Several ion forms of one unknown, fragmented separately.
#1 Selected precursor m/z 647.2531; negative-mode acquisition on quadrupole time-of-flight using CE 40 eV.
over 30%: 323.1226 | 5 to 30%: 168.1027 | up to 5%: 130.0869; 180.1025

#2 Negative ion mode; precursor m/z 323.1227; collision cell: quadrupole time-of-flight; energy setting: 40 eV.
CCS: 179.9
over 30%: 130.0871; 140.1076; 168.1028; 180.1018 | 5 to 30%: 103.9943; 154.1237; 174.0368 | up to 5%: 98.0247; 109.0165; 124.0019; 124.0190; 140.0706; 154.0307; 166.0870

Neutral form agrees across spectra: 324.1302 from 647.2531 as [2M-H]-, 324.1300 from 323.1227 as [M-H]-.
1. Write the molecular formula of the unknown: C13H19F3N2O4
2. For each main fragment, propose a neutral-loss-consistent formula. from the [M-H]- precursor, 174.0368 C7H6F2NO2-, 168.1028 C9H14NO2-, 154.1237 C9H16NO-, 140.1076 C8H14NO-, 130.0871 C6H12NO2-
3. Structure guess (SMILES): C(CC(C)C)(NC(=O)C1CC(=O)N(CC(F)(F)F)C1)C(=O)O
